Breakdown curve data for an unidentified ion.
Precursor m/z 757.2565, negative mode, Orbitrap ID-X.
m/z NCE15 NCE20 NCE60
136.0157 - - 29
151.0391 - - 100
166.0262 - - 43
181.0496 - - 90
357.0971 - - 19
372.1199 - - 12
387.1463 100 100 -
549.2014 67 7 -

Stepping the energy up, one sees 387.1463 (C21H23O7-) lose its lead to 151.0391 (C8H7O3-).
adduct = [M+HCOO]-
fragments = 387.1463 C21H23O7-; 372.1199 C20H20O7-; 357.0971 C19H17O7-; 181.0496 C9H9O4-; 151.0391 C8H7O3-
formula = C33H44O17
class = Lignans, neolignans and related compounds / Lignan glycosides
smiles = COc1cc(C2OCC3C(c4cc(OC)c(OC5OC(CO)C(O)C(O)C5O)c(OC)c4)OCC23)ccc1OC1OC(CO)C(O)C(O)C1O
name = (+)-Medioresinol Di-O-
